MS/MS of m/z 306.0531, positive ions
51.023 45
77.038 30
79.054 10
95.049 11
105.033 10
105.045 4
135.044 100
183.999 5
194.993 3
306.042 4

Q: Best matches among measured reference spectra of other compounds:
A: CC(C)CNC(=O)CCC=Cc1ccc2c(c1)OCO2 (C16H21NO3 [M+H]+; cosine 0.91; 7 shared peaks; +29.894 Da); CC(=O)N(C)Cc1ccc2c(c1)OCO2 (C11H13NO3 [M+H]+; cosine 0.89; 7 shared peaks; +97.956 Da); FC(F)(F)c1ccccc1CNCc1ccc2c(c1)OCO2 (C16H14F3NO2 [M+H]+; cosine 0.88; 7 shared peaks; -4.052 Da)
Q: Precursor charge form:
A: [M+H]+
Q: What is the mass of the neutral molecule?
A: 305.0455
Q: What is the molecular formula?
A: C15H12ClNO4
Q: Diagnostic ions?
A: 135.044 = methylenedioxybenzyl or methoxybenzoyl, 105.033 = benzoyl, 77.038 = phenyl
Q: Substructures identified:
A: carboxylic acid, aniline nitrogen, benzene ring, aryl chloride
Q: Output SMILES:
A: O=C(O)c1cc(NCc2ccc3c(c2)OCO3)ccc1Cl
Q: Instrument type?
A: Orbitrap ID-X, MSn scans merged into one pseudo-MS2
Q: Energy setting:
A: NCE 20/40/45/60 merged
